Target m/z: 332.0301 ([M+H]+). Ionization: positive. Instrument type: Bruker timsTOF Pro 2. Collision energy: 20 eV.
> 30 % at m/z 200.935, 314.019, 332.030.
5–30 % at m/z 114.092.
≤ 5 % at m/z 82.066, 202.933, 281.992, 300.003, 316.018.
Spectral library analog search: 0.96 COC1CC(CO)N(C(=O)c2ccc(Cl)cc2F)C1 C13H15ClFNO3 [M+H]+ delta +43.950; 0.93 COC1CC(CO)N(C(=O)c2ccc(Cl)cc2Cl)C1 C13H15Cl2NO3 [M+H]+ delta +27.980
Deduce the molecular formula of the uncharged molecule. C13H15BrFNO3
Note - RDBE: 6
Structural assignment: COC1CC(CO)N(C(=O)c2ccc(F)cc2Br)C1
